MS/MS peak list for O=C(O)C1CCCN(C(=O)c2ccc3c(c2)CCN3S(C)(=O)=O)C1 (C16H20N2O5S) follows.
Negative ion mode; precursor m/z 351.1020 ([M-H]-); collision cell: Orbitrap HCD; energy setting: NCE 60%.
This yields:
ions = {41.9980: 11, 63.9618: 7, 78.9853: 7, 116.0499: 5, 118.0660: 3, 128.0715: 3, 132.0448: 13, 145.0524: 10, 145.0767: 4, 160.0637: 4, 162.0589: 3, 173.0712: 100, 174.0791: 9, 181.0193: 5, 227.1177: 7, 229.1331: 3}
